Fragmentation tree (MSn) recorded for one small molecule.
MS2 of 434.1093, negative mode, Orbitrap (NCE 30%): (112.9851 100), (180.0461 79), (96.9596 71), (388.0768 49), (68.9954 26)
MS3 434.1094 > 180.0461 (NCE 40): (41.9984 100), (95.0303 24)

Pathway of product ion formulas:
C21H19ClF2N3O3- -(C12H12ClFN2O)-> C9H7FNO2-
Q: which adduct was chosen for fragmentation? [M+Cl]-. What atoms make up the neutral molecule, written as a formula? C21H19F2N3O3. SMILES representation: c1(Oc2ccc(CNC(=O)NCC(O)c3ccc(F)cc3)cc2F)cccnc1.
